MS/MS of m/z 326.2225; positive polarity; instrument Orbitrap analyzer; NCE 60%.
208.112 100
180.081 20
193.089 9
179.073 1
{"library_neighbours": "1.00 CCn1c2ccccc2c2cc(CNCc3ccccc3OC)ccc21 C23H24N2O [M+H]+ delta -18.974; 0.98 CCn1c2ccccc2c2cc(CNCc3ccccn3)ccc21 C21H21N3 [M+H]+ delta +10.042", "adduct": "[M+H]+", "neutral_mass": "325.2154", "formula": "C20H27N3O", "fragments": "208.112 C15H14N+; 193.089 C14H11N+; 180.081 C13H10N+", "groups": "alcohol, secondary amine, benzene ring, indole", "smiles": "CCn1c2ccccc2c2cc(CNCCNCC(C)O)ccc21"}
